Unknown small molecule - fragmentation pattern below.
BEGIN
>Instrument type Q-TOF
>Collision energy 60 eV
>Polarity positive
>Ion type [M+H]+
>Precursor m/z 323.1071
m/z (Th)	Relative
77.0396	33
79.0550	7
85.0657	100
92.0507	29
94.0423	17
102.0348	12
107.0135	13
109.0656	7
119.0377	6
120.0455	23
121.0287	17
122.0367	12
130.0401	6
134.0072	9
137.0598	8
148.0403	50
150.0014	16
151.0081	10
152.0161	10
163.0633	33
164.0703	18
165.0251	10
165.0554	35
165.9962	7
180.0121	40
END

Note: [M+H]+ assumed; M = 323.1071 - 1.0073 = 322.0998 Da.
Formula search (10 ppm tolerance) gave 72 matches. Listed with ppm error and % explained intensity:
C10H13F3N6O3 -0.9 ppm, 96%
C14H16FN4O2P +1.0 ppm, 95%
C13H12F2N6O2 +2.6 ppm, 94%
C15H18N2O4S +3.4 ppm, 99%
C13H15FN6OS -4.3 ppm, 97%
Coverage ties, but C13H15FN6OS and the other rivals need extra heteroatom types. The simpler C15H18N2O4S is right (+3.4 ppm; RDBE 8).
Main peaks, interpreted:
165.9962 C7H4NO2S+, loss of C8H15NO2
137.0598 C8H9O2+, loss of C7H10N2O2S
122.0367 C7H6O2+, loss of C8H13N2O2S
121.0287 C7H5O2+, loss of C8H14N2O2S
109.0656 C7H9O+, loss of C8H10N2O3S
94.0423 C6H6O+, loss of C9H13N2O3S
85.0657 C5H9O+, loss of C10H10N2O3S
79.0550 C6H7+, loss of C9H12N2O4S
77.0396 C6H5+, loss of C9H14N2O4S; phenyl
Substructures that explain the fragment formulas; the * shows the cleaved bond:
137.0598 *c1ccc(OC)c(OC)c1
85.0657 *C1CC(OC)C1
Identified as COc1ccc(-c2nnc(SC3CC(OC)C3)o2)cc1OC (molecular formula C15H18N2O4S).
